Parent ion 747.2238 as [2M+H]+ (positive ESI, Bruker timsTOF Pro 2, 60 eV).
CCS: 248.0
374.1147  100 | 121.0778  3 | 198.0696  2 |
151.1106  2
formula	C16H18F3N3O2S
precursor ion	C32H37F6N6O4S2+
fragments	374.1147 C16H19F3N3O2S+
groups	sulfonamide; benzene ring; imidazole; trifluoromethyl
smiles	C(F)(F)(F)c1ccccc1CS(=O)(=O)NCC1CCn2ccnc2C1
